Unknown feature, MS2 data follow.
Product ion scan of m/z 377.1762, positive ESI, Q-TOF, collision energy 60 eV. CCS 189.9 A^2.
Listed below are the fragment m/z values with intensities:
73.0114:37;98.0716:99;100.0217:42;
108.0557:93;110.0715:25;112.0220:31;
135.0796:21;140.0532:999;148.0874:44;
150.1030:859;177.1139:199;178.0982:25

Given [M+H]+, one obtains M = 377.1762 - 1.0073 = 376.1689 Da.
Formula: C17H24N6O2S, +2.1 ppm, RDBE 9 (one of 91 candidates at 10 ppm).
Explained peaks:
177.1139 C9H13N4+, loss of C8H12N2O2S
150.1030 C8H12N3+, loss of C9H13N3O2S
148.0874 C8H10N3+, loss of C9H15N3O2S
140.0532 C7H10NS+, loss of C10H15N5O2
108.0557 C5H6N3+, loss of C12H19N3O2S
100.0217 C4H6NS+, loss of C13H19N5O2
98.0716 C4H8N3+, loss of C13H17N3O2S
The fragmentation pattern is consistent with Cc1csc(C(C)(C)NC(=O)NC2CCCN(c3ccn(C)n3)C2=O)n1, formula C17H24N6O2S.
